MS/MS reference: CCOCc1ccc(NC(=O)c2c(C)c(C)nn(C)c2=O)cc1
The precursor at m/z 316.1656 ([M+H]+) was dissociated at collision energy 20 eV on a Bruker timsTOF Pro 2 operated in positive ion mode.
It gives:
106.0659;40 136.0402;3 165.0667;100 253.0965;2 255.1011;3 270.1241;40 298.1552;78 316.1667;10
